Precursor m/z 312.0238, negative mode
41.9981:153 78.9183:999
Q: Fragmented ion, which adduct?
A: [M-H]-
Q: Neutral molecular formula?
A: C13H16BrNO3
Q: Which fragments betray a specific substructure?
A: 78.9183 = bromide; 41.9981 = cyanate
Q: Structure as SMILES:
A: Cc1c(Br)cccc1C(=O)NC1(CO)CCOC1
Q: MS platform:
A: Orbitrap ID-X
Q: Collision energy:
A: NCE 60
